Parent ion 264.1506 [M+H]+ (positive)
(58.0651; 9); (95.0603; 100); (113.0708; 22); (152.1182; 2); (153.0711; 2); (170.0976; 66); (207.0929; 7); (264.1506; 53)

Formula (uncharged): C14H18FN3O
Note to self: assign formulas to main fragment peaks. 170.0976 C9H13FNO+; 95.0603 C5H7N2+; 58.0651 C3H8N+
Identify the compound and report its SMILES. Cc1cc(CNC(C)COc2ccc(F)cc2)n[nH]1
Instrument: Orbitrap ID-X
Which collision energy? NCE 20
